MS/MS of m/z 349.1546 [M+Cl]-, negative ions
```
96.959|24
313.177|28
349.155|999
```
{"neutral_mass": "314.1855", "formula": "C16H22N6O", "smiles": "O=C(NCCNc1ccc(-n2cccn2)nn1)C1CCCCC1", "instrument": "Orbitrap ID-X", "collision_energy": "stepped or merged NCE 15/20/60"}
